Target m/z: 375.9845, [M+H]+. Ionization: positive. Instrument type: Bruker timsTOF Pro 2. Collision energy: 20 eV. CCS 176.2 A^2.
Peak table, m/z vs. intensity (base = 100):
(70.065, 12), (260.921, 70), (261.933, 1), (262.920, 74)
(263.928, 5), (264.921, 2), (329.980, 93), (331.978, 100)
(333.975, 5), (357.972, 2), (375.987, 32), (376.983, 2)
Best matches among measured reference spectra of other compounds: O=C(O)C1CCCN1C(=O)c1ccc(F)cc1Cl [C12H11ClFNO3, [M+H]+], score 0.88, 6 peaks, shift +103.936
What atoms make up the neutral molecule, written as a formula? C13H14BrNO5S
Fragment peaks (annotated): 329.980 C12H13BrNO3S+; 260.921 C8H6BrO3S+; 70.065 C4H8N+
Signature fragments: 70.065 = pyrrolinium (proline/pyrrolidine immonium)
Enter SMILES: CS(=O)(=O)c1cc(C(=O)N2CCCC2C(=O)O)ccc1Br
